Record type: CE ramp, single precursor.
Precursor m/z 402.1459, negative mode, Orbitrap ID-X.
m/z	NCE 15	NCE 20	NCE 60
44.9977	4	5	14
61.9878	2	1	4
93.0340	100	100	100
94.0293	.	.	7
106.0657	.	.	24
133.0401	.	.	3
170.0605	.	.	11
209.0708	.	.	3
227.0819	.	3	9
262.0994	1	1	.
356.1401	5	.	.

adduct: [M+HCOO]-
fragments: 170.0605 C11H8NO-, 93.0340 C6H5O-
formula: C22H19N3O2
smiles: CN(Cc1cc2ccccc2[nH]1)C(=O)c1cnccc1Oc1ccccc1
